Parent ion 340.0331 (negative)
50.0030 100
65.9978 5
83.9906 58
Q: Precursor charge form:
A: [M-H]-
Q: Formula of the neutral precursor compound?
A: C14H13ClFN3O2S
Q: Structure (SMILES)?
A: CCNC(=O)c1nc(C(=O)NCc2ccc(F)c(Cl)c2)cs1
Q: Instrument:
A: Orbitrap ID-X
Q: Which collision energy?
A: NCE 60%
